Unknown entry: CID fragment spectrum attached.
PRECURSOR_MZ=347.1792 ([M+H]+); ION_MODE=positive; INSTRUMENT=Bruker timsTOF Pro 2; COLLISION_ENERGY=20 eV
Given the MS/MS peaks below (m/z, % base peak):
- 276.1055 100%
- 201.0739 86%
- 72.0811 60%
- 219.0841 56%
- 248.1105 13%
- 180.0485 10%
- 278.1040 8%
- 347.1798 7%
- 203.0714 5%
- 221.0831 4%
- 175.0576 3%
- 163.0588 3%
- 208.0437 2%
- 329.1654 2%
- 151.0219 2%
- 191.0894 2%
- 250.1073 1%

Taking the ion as [M+H]+, the neutral mass is 347.1792 - 1.0073 = 346.1719 Da.
Mass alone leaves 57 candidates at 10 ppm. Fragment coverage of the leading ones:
C19H26N2O2S +1.2 ppm, 95%
C11H22N8O5 +1.8 ppm, 95%
C9H24F2N8O2S +2.4 ppm, 92%
C12H23FN8OS +5.7 ppm, 95%
The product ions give C19H26N2O2S and C11H22N8O5 the same support; formula: C19H26N2O2S (+1.2 ppm, RDBE 8).
Which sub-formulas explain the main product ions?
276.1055 C15H18NO2S+, loss of pyrrolidine (C4H9N)
248.1105 C14H18NOS+, loss of C5H9NO
219.0841 C13H15OS+, loss of C6H12N2O
201.0739 C13H13S+, loss of C6H14N2O2
180.0485 C9H10NOS+, loss of C10H17NO
175.0576 C11H11S+, loss of C8H16N2O2
72.0811 C4H10N+, loss of C15H17NO2S
Annotation: Cc1ccc(SC2CCCC2)c(C(=O)NCC(=O)N2CCCC2)c1, C19H26N2O2S
